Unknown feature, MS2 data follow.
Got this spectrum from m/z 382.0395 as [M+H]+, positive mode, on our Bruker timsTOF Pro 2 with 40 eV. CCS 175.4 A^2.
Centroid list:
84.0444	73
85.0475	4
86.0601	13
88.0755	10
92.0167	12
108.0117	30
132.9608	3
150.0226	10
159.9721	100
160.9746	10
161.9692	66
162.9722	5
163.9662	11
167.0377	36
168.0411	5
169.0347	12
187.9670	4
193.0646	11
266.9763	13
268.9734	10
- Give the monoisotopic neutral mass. 381.0317
- Ion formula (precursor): C13H18Cl2N3O4S+
- What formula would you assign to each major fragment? 266.9763 C8H9Cl2N2O2S+, 193.0646 C6H13N2O3S+, 159.9721 C6H4Cl2N+, 108.0117 C2H6NO2S+, 92.0167 C2H6NOS+, 88.0755 C4H10NO+, 86.0601 C4H8NO+, 84.0444 C4H6NO+
- Formula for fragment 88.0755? C4H10NO+
- What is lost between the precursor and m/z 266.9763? C5H9NO2
- Neutral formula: C13H17Cl2N3O4S
- Anyone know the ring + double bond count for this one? 6
- Functional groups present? amide; sulfonamide; benzene ring; morpholine; aryl chloride
- Structure, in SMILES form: CN(CC(=O)Nc1c(Cl)cccc1Cl)S(=O)(=O)N1CCOCC1
